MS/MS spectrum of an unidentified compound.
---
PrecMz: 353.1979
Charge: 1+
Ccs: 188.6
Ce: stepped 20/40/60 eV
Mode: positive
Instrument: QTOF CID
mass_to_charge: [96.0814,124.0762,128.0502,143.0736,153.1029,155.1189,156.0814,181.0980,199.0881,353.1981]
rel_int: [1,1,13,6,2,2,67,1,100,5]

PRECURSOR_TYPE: [M+H]+
Which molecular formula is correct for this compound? C20H24N4O2
Write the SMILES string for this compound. CN1CC2C(CCCN2C(=O)NCCc2ccc3ccccc3n2)C1=O
